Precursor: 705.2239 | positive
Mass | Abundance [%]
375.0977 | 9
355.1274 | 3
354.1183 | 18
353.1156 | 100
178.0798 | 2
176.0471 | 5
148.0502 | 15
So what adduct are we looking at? [2M+H]+
Elemental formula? C17H13FN6O2
What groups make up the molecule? amide, benzene ring, pyridine, pyrazole, aryl fluoride
2D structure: O=C(Cn1nc2ccccn2c1=O)Nc1ccc(-n2cccn2)c(F)c1
Instrument: Bruker timsTOF Pro 2
Which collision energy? 40 eV
CCS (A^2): 252.4
